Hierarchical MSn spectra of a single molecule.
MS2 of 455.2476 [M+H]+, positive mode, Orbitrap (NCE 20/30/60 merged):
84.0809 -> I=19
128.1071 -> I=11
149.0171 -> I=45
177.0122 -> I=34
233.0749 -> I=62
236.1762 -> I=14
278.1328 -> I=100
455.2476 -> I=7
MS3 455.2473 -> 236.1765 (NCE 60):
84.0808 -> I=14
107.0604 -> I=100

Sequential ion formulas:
C25H35N4O2S+ -(C12H13NOS)-> C13H22N3O+
- Give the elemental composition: C25H34N4O2S
- Which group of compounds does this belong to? Benzene and substituted derivatives / N-phenylthioureas
- Predicted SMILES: CN(C)CCCCC(=O)Nc1ccc(NC(=S)NC(=O)c2ccc(C(C)(C)C)cc2)cc1
- Structure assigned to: Tenovin-6
